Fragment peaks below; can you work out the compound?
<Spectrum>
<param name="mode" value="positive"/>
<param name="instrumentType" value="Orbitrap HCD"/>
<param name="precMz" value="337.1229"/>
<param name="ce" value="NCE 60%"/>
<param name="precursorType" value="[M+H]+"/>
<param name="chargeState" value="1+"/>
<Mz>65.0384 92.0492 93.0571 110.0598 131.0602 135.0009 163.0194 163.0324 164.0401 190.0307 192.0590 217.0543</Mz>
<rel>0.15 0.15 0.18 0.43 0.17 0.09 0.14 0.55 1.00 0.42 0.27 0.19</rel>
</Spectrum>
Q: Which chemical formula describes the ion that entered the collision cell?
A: C17H17N6S+
Q: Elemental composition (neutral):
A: C17H16N6S
Q: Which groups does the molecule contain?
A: pyridine; thiophene; pyrazole; pyrimidine
Q: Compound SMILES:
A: CCc1nc(Nc2cnn(Cc3ccccn3)c2)c2ccsc2n1
